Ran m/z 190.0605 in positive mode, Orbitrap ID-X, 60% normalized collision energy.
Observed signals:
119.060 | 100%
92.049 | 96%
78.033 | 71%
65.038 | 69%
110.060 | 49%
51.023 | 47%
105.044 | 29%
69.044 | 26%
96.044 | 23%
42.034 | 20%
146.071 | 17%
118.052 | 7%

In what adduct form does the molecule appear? [M+H]+. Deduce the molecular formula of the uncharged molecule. C9H7N3O2. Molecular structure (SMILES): O=C(O)c1ccc(-n2ccnc2)cn1.
